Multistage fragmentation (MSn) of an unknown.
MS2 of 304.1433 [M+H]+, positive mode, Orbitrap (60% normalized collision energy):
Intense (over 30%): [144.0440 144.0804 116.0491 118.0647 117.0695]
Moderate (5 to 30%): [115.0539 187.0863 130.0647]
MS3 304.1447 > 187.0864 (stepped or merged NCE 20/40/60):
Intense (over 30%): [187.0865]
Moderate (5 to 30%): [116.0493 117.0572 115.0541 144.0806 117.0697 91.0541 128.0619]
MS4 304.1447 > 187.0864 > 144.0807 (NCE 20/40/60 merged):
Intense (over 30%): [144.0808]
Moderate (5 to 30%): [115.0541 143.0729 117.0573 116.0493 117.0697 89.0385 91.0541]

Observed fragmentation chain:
C19H18N3O+ -(C8H7N)-> C11H11N2O+ -(CHNO)-> C10H10N+
1. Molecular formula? C19H17N3O
2. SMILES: O=C(NN=C1CCCc2ccccc21)c1c[nH]c2ccccc12
